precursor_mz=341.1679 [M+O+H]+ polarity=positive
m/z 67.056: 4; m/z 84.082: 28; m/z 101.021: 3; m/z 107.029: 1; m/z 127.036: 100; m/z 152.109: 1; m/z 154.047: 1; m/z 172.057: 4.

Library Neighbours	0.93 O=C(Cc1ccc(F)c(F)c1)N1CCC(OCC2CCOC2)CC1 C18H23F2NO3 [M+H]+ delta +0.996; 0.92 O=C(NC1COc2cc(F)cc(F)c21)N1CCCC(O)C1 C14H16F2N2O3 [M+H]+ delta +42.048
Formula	C17H22F2N2O2
Precursor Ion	C17H23F2N2O3+
Fragments	172.057 C8H8F2NO+; 127.036 C7H5F2+; 84.082 C5H10N+; 67.056 C5H7+
Smiles	O=C(Cc1ccc(F)c(F)c1)NC1CCCC1N1CCC(O)C1
Instrument	Bruker timsTOF Pro 2
Collision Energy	60 eV
Ccs	177.9
